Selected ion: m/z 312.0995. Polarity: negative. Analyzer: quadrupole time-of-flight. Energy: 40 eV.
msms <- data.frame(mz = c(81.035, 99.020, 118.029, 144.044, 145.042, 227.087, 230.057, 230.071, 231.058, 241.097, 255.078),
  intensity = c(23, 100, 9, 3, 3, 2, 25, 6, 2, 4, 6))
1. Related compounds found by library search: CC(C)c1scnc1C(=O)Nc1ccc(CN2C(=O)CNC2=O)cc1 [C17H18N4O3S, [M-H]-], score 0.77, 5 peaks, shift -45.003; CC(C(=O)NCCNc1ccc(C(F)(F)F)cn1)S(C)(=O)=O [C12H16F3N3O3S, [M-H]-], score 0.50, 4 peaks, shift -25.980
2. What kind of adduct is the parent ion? [M-H]-
3. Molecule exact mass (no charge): 313.1063
4. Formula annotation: C16H15N3O4
5. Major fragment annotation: 255.078 C14H11N2O3-; 241.097 C14H13N2O2-; 230.057 C11H8N3O3-; 145.042 C8H5N2O-; 118.029 C7H4NO-; 99.020 C3H3N2O2-; 81.035 C5H5O-
6. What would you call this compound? N-{3-[(2,5-dioxoimidazolidin-1-yl)methyl]phenyl}-3-methylfuran-2-carboxamide
7. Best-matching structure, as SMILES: Cc1ccoc1C(=O)Nc1cccc(CN2C(=O)CNC2=O)c1
